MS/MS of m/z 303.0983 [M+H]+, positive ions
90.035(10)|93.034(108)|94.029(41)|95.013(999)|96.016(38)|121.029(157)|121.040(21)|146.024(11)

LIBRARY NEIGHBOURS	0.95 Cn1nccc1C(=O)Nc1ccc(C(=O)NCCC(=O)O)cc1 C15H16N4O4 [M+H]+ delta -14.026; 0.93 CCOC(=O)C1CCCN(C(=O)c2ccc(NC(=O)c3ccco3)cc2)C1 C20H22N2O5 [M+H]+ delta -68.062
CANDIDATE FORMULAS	C15H14N2O5 (+2.5 ppm), C9H23N2O3PS2 (+7.5 ppm), C15H15ClN4O (-8.0 ppm); 51 CHNOPSFCl formulas within 10 ppm
FORMULA	C15H14N2O5
FRAGMENTS	95.013 C5H3O2+, 94.029 C5H4NO+
RDBE	10
GROUPS	carboxylic acid, amide, benzene ring, furan
SMILES	N(CCC(=O)O)C(=O)c1ccc(NC(=O)c2ccco2)cc1
NAME	3-{[4-(furan-2-amido)phenyl]formamido}propanoic acid
INSTRUMENT	Bruker timsTOF Pro 2
COLLISION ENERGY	60 eV
CCS	173.2
